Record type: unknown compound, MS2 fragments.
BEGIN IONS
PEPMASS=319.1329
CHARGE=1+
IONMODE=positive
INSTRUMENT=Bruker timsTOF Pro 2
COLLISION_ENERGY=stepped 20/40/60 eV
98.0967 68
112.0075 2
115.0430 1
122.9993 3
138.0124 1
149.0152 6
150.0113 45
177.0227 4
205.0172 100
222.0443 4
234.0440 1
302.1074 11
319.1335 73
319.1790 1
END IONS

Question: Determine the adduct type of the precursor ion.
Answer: [M+H]+
Question: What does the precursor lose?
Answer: H3N (ammonia) to 302.1074
Question: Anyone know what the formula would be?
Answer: C16H19ClN4O
Question: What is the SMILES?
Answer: CC1CC(N)CCN1C(=O)c1cc(-c2ccc(Cl)cc2)n[nH]1
